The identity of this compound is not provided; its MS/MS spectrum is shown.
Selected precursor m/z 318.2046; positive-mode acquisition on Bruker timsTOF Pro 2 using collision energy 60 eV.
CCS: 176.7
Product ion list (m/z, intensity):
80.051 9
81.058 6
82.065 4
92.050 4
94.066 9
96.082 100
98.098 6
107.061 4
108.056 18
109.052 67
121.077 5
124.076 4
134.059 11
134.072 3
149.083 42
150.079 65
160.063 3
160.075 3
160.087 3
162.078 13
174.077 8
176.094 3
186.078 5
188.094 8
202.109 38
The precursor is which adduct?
[M+H]+
What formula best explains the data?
C15H23N7O
Please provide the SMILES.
Cc1cc(NC2CCN(CC(=O)N(C)C)CC2)n2ncnc2n1
